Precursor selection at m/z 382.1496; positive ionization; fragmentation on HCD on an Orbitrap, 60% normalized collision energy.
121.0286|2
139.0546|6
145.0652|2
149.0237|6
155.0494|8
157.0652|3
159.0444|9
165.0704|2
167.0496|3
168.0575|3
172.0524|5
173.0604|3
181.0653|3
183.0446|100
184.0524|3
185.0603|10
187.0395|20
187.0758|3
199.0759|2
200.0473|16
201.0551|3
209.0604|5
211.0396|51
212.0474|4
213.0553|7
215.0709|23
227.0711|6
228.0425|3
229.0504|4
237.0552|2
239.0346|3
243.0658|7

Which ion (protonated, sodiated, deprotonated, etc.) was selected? [M+NH4]+
Write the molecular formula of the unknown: C18H20O8
Q: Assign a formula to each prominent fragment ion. 215.0709 C13H11O3+, 211.0396 C13H7O3+, 200.0473 C12H8O3+, 187.0395 C11H7O3+, 185.0603 C12H9O2+, 183.0446 C12H7O2+, 159.0444 C10H7O2+, 155.0494 C11H7O+
What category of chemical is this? Indanones
What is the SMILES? COC(=O)CC1CC2(C(=O)c3c(O)cccc3C2(O)C(=O)OC)C(C)O1
